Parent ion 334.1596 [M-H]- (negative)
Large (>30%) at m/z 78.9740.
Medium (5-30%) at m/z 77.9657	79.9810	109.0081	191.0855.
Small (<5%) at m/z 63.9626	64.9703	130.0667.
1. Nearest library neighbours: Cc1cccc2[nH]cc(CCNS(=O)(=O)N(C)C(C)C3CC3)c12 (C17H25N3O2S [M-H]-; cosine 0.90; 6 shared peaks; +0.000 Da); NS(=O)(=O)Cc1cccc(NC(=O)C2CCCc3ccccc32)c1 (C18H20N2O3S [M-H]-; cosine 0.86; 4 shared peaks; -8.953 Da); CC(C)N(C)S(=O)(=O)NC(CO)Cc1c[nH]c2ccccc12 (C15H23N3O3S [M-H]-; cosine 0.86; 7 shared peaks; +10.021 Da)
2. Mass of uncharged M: 335.1667
3. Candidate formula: C17H25N3O2S
4. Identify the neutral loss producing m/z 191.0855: C10H9N
5. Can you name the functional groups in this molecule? sulfonamide, benzene ring, indole
6. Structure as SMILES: CN(C1CCCCC1)S(=O)(=O)NCCc1c[nH]c2ccccc12
7. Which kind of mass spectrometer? Bruker timsTOF Pro 2
8. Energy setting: 60 eV
9. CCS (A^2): 173.8
